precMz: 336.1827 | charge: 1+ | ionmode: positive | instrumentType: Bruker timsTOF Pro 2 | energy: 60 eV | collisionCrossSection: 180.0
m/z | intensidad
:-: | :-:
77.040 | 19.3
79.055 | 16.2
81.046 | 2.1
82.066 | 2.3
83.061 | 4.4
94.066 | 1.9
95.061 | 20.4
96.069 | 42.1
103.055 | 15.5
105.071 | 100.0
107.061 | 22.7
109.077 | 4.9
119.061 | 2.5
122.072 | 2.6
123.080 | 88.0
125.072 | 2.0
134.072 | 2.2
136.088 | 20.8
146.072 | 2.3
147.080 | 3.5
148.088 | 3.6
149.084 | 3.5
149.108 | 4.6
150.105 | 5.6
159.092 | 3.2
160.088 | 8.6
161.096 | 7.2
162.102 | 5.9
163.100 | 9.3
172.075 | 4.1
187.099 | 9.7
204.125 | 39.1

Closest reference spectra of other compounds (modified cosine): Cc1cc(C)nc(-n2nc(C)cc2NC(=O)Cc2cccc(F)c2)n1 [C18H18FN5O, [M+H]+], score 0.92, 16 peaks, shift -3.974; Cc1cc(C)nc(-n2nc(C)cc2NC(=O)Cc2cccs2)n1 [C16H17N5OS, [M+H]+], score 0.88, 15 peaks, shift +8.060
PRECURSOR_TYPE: [M+H]+
Monoisotopic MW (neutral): 335.1746
Give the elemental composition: C19H21N5O
Major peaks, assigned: 204.125 C10H14N5+, 187.099 C10H11N4+, 107.061 C6H7N2+, 105.071 C8H9+, 103.055 C8H7+, 95.061 C5H7N2+, 79.055 C6H7+, 77.040 C6H5+
What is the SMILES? Cc1ccc(CC(=O)Nc2cc(C)nn2-c2nc(C)cc(C)n2)cc1
What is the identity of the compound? N-[1-(4,6-dimethylpyrimidin-2-yl)-3-methyl-1H-pyrazol-5-yl]-2-(4-methylphenyl)acetamide
